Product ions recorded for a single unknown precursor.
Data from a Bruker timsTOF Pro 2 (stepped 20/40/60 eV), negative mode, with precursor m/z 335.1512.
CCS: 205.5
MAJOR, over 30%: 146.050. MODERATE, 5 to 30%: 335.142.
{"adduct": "[M-H]-", "formula": "C19H20N4O2", "rdbe": "12", "groups": "amide, benzene ring, pyridine, pyrrolidine, imidazole", "name": "1-methyl-5-[2-(6-methylpyridin-2-yl)pyrrolidine-1-carbonyl]-2,3-dihydro-1H-1,3-benzodiazol-2-one", "smiles": "Cc1cccc(C2CCCN2C(=O)c2ccc3c(c2)[nH]c(=O)n3C)n1"}
